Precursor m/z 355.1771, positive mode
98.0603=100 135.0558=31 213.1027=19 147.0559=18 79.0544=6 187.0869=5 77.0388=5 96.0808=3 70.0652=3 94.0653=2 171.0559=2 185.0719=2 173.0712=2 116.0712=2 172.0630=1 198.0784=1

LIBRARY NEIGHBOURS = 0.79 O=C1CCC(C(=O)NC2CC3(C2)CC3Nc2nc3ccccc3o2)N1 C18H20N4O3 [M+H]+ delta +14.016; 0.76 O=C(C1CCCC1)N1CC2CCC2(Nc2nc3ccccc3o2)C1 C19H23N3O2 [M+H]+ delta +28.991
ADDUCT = [M+H]+
FORMULA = C19H22N4O3
GROUPS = amide; lactam; benzene ring
SMILES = C1CC(=O)N(C)C1C(=O)NC1CC2(C1)CC2Nc1nc2ccccc2o1
INSTRUMENT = Bruker timsTOF Pro 2
COLLISION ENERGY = 40 eV
CCS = 180.1
